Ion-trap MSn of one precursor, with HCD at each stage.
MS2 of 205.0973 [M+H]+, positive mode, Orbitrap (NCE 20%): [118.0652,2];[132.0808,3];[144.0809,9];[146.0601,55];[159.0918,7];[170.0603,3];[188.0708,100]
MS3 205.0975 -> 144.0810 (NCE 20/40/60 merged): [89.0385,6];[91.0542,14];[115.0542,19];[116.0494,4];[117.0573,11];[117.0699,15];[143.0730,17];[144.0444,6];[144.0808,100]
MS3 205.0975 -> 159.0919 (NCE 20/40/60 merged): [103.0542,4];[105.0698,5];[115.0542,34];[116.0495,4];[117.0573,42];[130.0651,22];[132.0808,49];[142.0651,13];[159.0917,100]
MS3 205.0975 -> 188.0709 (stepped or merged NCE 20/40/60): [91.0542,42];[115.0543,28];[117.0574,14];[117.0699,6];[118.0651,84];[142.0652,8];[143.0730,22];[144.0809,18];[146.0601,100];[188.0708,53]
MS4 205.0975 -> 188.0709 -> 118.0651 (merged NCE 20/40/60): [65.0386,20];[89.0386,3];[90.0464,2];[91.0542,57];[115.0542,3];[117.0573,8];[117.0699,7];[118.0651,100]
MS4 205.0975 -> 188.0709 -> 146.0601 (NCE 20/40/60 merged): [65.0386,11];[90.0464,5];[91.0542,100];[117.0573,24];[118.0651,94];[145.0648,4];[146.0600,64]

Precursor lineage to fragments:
C11H13N2O2+ -(CH3NO2)-> C10H10N+
C11H13N2O2+ -(CH2O2)-> C10H11N2+
C11H13N2O2+ -(H3N)-> C11H10NO2+ -(C3H2O2)-> C8H8N+
C11H13N2O2+ -(H3N)-> C11H10NO2+ -(C2H2O)-> C9H8NO+
{"formula": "C11H12N2O2", "class": "Organoheterocyclic compounds > Indoles and derivatives > Indolyl carboxylic acids and derivatives", "name": "D-Tryptophan", "smiles": "NC(Cc1c[nH]c2ccccc12)C(=O)O"}
